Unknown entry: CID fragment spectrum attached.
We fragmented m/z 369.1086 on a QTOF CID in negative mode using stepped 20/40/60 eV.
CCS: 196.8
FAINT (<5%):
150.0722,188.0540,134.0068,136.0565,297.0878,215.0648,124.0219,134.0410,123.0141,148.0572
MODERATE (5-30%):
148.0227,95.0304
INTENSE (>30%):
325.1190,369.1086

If [M-H]- is correct, the neutral compound is 369.1086 + 1.0073 = 370.1159 Da.
Exam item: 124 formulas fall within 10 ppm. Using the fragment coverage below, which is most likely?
C17H20F2N2O3S -1.1 ppm, 100%
C14H18F4N2O5 +1.9 ppm, 100%
C20H19FN2O2S +2.0 ppm, 100%
C12H15FN8O5 +2.5 ppm, 100%
NOTE: C20H19FN2O2S and C14H18F4N2O5 tie on coverage -> reporting C20H19FN2O2S (+2.0 ppm, RDBE 12)
Key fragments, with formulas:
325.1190 C19H18FN2S-, loss of carbon dioxide (CO2)
188.0540 C11H10NS-, loss of C9H8FNO2
150.0722 C9H9FN-, loss of C11H9NO2S
148.0227 C8H6NS-, loss of C12H12FNO2
136.0565 C8H7FN-, loss of C12H11NO2S
134.0068 C7H4NS-, loss of C13H14FNO2
95.0304 C6H4F-, loss of C14H14N2O2S
It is 2-{[4-(1,3-benzothiazol-2-yl)piperidin-1-yl]methyl}-5-fluorobenzoic acid, C20H19FN2O2S; SMILES string O=C(O)c1cc(F)ccc1CN1CCC(c2nc3ccccc3s2)CC1.
